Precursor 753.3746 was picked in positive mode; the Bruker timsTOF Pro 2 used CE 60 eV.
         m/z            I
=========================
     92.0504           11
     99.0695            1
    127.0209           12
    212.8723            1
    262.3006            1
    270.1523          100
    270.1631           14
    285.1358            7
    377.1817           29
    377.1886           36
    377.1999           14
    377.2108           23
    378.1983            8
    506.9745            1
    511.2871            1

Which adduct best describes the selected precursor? [2M+H]+. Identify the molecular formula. C20H28N2O3S. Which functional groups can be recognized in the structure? amide; benzene ring; morpholine. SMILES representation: O=C(C1CCCC1)N1CCOC2(CCS(=O)(=Nc3ccccc3)CC2)C1. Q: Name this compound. 4-cyclopentanecarbonyl-9-(phenylimino)-1-oxa-9lambda6-thia-4-azaspiro[5.5]undecan-9-one.
